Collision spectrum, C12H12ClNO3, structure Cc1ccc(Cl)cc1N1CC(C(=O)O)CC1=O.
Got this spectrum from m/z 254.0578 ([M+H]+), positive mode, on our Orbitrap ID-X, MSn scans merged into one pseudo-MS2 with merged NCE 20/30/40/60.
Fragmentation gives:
Tall (>30%)	154.0417	254.0578
Medium (5-30%)	89.0385	90.0463	91.0541	98.9995	118.0650	119.0728	125.0151	208.0524
Short (<5%)	63.0229	65.0385	117.0572	126.0229	144.0807
